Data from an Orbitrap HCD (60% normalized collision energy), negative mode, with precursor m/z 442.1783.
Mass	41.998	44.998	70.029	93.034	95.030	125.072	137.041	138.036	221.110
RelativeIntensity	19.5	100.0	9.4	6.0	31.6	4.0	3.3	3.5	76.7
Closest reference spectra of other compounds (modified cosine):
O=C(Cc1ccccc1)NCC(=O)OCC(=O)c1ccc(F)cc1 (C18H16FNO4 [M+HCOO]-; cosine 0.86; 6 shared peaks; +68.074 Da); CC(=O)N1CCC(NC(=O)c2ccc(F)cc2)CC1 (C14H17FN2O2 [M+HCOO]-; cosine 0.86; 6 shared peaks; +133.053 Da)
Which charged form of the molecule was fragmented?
[M+HCOO]-
Possible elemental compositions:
C22H24FN3O3 (-0.2 ppm), C18H23N9S (+1.0 ppm), C16H25FN7O2P (+2.4 ppm), C22H27ClF3N (+4.2 ppm); 45 CHNOPSFCl formulas within 5 ppm
Which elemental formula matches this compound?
C22H24FN3O3
Which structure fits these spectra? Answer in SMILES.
O=C(NC1CCN(C(=O)C2NCCOc3ccccc32)CC1)c1ccc(F)cc1
